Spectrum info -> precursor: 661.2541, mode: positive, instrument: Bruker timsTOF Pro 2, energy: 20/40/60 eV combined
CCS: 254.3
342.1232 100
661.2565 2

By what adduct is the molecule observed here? [2M+Na]+. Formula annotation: C19H17N3O2.
